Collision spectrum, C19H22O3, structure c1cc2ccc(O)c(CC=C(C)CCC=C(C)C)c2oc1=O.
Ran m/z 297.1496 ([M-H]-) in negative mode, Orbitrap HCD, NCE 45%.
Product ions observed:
174.0319 100 C10H6O3-
213.0551 22 C13H9O3-
297.1482 21 C19H21O3-
145.0293 14 C9H5O2-
227.0706 8 C14H11O3-
173.0241 8 C10H5O3-
183.0811 6 C13H11O-
146.0372 6 C9H6O2-
